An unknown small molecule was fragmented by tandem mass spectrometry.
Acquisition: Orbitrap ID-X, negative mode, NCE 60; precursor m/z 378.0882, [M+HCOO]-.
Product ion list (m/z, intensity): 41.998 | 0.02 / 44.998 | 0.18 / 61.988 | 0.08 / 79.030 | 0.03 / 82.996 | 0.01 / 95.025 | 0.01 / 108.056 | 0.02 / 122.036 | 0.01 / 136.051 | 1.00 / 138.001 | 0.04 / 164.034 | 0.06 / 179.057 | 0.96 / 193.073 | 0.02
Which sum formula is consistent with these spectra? C14H15N5O3S
Q: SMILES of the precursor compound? Cn1c(=O)c2c(ncn2CC(=O)NCc2ccsc2)n(C)c1=O
